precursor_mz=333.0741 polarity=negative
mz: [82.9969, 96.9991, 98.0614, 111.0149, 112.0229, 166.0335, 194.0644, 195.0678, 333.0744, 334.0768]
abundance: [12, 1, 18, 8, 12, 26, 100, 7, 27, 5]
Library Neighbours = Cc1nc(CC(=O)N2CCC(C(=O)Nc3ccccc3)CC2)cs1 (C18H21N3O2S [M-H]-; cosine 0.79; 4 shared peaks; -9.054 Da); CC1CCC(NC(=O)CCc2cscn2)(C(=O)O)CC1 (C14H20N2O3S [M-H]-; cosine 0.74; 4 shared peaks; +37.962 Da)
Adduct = [M-H]-
Neutral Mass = 334.0810
Formula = C16H18N2O2S2
Smiles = O=C(NCc1ccsc1)C1(C(=O)NCc2ccsc2)CCC1
Instrument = Bruker timsTOF Pro 2
Collision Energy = 20/40/60 eV combined
Ccs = 181.0
